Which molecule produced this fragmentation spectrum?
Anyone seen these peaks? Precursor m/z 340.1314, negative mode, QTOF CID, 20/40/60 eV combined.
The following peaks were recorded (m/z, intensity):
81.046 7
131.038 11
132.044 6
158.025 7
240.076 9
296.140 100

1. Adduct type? [M-H]-
2. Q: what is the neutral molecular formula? C18H19N3O4
3. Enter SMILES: Cc1nn(C(C)(C)C)cc1C(=O)Nc1ccc2oc(C(=O)O)cc2c1
